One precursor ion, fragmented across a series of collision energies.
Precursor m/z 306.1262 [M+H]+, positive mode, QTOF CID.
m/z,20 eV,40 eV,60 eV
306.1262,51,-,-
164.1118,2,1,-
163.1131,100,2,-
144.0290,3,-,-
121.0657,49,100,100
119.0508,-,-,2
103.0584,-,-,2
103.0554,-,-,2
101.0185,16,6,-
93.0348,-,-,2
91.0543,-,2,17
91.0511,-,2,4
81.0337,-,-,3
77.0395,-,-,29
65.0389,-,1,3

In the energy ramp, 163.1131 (C11H15O+) starts as the base peak and 121.0657 (C8H9O+) ends as it.
fragments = 163.1131 C11H15O+, 121.0657 C8H9O+, 101.0185 C3H5N2S+, 91.0543 C7H7+, 77.0395 C6H5+
formula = C15H19N3O2S
smiles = CCCOc1ccc(CNC(=O)c2snnc2C)c(C)c1
